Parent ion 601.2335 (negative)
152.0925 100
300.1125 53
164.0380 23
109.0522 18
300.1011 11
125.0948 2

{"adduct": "[2M-H]-", "formula": "C11H19N5O3S", "smiles": "O=S(=O)(CC1CCOC1)N1CCN(c2nc[nH]n2)CC1", "instrument": "Bruker timsTOF Pro 2", "collision_energy": "60 eV", "ccs": "249.8"}
